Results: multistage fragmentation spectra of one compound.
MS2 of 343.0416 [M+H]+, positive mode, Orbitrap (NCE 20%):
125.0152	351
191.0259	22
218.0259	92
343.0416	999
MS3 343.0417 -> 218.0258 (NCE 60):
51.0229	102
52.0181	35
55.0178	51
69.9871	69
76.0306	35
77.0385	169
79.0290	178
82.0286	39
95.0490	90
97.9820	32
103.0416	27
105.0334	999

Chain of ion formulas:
C16H12ClN4OS+ -(C7H6Cl)-> C9H6N4OS+
{"formula": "C16H11ClN4OS", "smiles": "Clc1cccc(CSc2nnc3ccc(-c4ccco4)nn23)c1"}
